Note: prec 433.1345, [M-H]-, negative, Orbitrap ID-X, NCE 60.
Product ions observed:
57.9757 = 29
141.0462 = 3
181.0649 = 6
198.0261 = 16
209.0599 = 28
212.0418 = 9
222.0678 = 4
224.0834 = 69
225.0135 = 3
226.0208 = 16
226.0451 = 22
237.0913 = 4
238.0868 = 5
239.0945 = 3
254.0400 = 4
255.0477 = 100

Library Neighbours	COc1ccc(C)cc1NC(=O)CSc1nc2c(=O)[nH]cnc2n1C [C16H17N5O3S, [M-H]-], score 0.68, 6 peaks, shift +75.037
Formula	C23H22N4O3S
Fragments	226.0451 C12H8N3S-, 224.0834 C13H10N3O-, 57.9757 CNS-
Groups	amide; methoxy; thioether; benzene ring; pyrimidine
Smiles	COc1ccccc1CNC(=O)CSc1nc2c(-c3ccccc3)c[nH]c2c(=O)n1C
